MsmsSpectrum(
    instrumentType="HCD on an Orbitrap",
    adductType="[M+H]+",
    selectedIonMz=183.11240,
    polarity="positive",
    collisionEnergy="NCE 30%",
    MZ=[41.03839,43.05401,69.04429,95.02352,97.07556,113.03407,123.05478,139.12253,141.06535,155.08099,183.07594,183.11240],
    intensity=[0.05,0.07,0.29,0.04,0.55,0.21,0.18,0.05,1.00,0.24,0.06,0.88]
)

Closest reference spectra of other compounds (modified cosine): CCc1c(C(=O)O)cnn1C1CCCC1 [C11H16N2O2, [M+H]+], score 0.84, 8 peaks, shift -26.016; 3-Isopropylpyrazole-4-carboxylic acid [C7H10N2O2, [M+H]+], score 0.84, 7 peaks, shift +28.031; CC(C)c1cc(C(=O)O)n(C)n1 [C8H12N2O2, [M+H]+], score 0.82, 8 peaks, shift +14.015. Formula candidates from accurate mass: C9H14N2O2 (-2.2 ppm), C4H15ClN6 (+2.5 ppm). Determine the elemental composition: C9H14N2O2. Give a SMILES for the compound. CCn1cc(C(=O)O)c(C(C)C)n1.
